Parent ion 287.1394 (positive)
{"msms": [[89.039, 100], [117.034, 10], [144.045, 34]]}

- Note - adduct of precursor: [M+H]+
- Formula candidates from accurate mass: C7H20FN6O3P (+0.9 ppm), C16H18N2O3 (+1.3 ppm), C10H20F2N2O5 (-6.7 ppm), C10H23ClN2O5 (+9.0 ppm), C9H23N2O6P (+9.6 ppm); 32 CHNOPSFCl formulas within 10 ppm
- So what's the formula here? C16H18N2O3
- Name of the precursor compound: 3-(2,6-dimethylmorpholine-4-carbonyl)-1,2-dihydroisoquinolin-1-one
- Suggested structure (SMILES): CC1CN(C(=O)c2cc3ccccc3c(=O)[nH]2)CC(C)O1
- MS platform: Bruker timsTOF Pro 2
- CE: 60 eV
- Collision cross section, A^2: 166.0
